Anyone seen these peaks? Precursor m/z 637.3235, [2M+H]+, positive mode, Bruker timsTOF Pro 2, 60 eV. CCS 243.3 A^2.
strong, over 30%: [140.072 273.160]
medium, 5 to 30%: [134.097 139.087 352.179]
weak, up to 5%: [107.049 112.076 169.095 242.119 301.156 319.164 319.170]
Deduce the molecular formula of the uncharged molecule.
C17H22N2O4
Rings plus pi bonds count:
8
Top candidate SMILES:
C1CC(C(=O)NCC(C)(C(=O)O)c2ccccc2)CC(=O)N1C
